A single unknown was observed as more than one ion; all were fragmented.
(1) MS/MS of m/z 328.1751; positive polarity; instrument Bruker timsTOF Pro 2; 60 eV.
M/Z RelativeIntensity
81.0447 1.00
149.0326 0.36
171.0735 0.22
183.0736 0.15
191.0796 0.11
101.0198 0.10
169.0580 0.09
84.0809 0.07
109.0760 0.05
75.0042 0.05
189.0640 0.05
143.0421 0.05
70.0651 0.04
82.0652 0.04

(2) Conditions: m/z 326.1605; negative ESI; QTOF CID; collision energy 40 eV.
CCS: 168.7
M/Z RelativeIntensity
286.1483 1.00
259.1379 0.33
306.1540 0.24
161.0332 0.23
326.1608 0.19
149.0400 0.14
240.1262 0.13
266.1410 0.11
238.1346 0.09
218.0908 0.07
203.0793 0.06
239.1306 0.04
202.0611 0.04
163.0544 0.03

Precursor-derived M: 327.1678 from 328.1751 as [M+H]+, 327.1678 from 326.1605 as [M-H]-.
Neutral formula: C15H20F3N5. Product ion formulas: from the [M+H]+ precursor, 191.0796 C8H10F3N2+, 183.0736 C9H9F2N2+, 171.0735 C8H9F2N2+, 149.0326 C5H4F3N2+, 81.0447 C4H5N2+. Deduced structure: FC(F)(F)c1cc(C2CCCN(CCCc3cn[nH]c3)C2)n[nH]1. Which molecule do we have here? 1-[3-(1H-pyrazol-4-yl)propyl]-3-[5-(trifluoromethyl)-1H-pyrazol-3-yl]piperidine.
